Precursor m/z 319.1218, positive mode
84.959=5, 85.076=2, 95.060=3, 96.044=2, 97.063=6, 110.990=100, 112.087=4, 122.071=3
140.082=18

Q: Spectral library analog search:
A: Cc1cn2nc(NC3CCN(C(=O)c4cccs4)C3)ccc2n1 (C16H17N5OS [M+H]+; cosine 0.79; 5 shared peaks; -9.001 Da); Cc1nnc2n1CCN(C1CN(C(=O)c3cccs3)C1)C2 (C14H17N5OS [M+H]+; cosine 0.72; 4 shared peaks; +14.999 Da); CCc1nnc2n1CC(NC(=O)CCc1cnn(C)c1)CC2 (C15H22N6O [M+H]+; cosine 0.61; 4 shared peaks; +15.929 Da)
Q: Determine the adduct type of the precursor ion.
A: [M+H]+
Q: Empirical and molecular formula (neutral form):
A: C15H18N4O2S
Q: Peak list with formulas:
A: 140.082 C6H10N3O+; 110.990 C5H3OS+; 97.063 C4H7N3+
Q: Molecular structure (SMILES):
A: CN(C)c1cncc(OC2CCN(C(=O)c3cccs3)C2)n1
Q: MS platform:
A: Orbitrap ID-X
Q: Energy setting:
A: 60% (normalized)
